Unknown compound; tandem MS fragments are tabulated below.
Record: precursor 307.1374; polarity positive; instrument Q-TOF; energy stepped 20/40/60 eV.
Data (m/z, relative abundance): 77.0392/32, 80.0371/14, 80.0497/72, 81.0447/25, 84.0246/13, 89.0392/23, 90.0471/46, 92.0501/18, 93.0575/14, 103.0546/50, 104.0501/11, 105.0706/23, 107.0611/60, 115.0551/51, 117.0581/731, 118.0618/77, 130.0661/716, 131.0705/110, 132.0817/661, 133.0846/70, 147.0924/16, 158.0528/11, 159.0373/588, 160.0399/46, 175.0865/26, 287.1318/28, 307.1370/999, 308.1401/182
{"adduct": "[M+H]+", "neutral_mass": "306.1292", "precursor_ion": "C15H17F2N4O+", "fragments": "159.0373 C6H5F2N2O+, 103.0546 C8H7+, 80.0497 C5H6N+", "formula": "C15H16F2N4O", "rdbe": "9", "smiles": "Cn1nc(C(=O)NC(c2cccnc2)C2CC2)cc1C(F)F"}
